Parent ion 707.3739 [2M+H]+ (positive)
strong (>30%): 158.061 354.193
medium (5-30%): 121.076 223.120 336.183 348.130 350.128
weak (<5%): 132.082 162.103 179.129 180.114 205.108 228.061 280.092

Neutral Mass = 353.1852
Formula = C19H23N5O2
Fragments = 354.193 C19H24N5O2+, 158.061 C10H8NO+, 121.076 C7H9N2+
Smiles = Cn1cnnc1C1CC(O)C(CNC(=O)c2cc3ccccc3n2C)C1
Instrument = Bruker timsTOF Pro 2
Collision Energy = 20/40/60 eV combined
Ccs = 251.8
